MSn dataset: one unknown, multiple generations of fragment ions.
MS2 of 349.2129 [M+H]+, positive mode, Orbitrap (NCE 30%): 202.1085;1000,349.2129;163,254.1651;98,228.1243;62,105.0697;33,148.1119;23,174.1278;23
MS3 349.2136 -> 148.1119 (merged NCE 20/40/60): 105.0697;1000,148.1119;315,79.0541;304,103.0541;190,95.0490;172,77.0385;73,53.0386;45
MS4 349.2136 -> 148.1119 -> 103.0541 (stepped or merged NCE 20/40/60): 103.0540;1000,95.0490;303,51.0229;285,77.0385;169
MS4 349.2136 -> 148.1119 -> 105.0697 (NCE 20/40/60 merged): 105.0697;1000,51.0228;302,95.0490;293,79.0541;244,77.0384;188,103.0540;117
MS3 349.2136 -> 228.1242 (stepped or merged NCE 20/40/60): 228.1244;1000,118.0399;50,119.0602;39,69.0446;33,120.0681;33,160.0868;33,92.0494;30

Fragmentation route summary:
C20H25N6+ -(C10H11N5)-> C10H14N+ -(C2H7N)-> C8H7+
C20H25N6+ -(C10H11N5)-> C10H14N+ -(C2H5N)-> C8H9+
C20H25N6+ -(C8H11N)-> C12H14N5+
formula: C20H24N6
smiles: Cc1nc(N2CCN(CCc3ccccc3)CC2)cc(-n2cccn2)n1
